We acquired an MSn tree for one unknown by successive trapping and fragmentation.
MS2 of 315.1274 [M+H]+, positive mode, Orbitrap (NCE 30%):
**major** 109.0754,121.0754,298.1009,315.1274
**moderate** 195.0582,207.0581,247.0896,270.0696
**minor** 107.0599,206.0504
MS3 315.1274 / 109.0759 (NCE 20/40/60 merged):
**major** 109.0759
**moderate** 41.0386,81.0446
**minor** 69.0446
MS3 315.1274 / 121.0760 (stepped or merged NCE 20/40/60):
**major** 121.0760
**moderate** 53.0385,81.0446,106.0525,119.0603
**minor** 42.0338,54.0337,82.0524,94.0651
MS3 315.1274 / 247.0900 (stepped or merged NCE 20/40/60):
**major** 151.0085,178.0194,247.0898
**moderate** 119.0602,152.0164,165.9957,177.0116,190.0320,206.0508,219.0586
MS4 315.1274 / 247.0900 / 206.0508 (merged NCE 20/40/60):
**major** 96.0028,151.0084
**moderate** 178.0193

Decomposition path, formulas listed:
C16H19N4OS+, minus C10H10N2OS gives C6H9N2+
C16H19N4OS+, minus C9H10N2OS gives C7H9N2+
C16H19N4OS+, minus C3H4N2 gives C13H15N2OS+, minus C3H5 gives C10H10N2OS+
formula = C16H18N4OS
smiles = c1c(OCC)ccc2nc(N3CC(Cn4ccnc4)C3)sc12
